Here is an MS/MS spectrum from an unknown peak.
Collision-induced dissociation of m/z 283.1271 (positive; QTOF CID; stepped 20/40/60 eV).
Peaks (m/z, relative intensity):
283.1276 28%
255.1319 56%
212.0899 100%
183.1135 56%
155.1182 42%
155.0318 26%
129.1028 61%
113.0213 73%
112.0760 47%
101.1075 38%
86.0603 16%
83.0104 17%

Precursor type [M+H]+; M(neutral) = 283.1271 - 1.0073 = 282.1198 Da.
Candidates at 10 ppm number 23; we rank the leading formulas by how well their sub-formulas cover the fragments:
C11H17F3N2O3 +2.5 ppm, 100%
C9H14N8O3 +3.3 ppm, 83%
C9H22N4O2S2 +5.0 ppm, 68%
C8H18N4O7 +8.1 ppm, 57%
With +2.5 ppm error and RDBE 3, C11H17F3N2O3 fits the fragments better than the alternatives.
Fragment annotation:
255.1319 C10H18F3N2O2+, loss of carbon monoxide (CO)
212.0899 C8H13F3NO2+, loss of C3H5NO
129.1028 C6H13N2O+, loss of C5H5F3O2
113.0213 C3H4F3O+, loss of C8H14N2O2
112.0760 C6H10NO+, loss of C5H8F3NO2
Substructures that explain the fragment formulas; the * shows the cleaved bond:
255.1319 *NCCCN(C(=O)CCOCC(F)(F)F)C(*)C
129.1028 *N1CCCNC(=O)C1C
113.0213 *COCC(F)(F)F
112.0760 *CCCNC(=O)C(*)C
Structure: CC1C(=O)NCCCN1C(=O)CCOCC(F)(F)F (C11H17F3N2O3).
Similar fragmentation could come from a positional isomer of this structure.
